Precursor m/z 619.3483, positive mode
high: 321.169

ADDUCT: [2M+Na]+
NEUTRAL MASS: 298.1794
FORMULA: C17H22N4O
PRECURSOR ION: C34H44N8NaO2+
FRAGMENTS: 321.169 C17H22N4NaO+
INSTRUMENT: Bruker timsTOF Pro 2
COLLISION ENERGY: 20 eV
CCS: 255.3
